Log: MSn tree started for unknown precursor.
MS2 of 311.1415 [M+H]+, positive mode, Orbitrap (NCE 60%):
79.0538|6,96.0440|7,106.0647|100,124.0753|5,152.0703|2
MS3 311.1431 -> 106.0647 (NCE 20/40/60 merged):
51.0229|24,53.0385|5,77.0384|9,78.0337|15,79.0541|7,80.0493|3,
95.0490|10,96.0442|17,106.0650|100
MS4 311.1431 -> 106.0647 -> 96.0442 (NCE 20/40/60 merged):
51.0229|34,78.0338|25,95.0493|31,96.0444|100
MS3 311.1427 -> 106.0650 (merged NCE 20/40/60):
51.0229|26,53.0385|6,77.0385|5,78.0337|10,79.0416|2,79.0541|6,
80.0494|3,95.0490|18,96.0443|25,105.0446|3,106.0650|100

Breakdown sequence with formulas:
C15H23N2O3S+ -(C8H15NO3S)-> C7H8N+
C15H23N2O3S+ -(C8H15NO3S)-> C7H8N+
1. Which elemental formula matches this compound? C15H22N2O3S
2. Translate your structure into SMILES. CCc1cccnc1C(=O)N1CCCC(S(C)(=O)=O)CC1
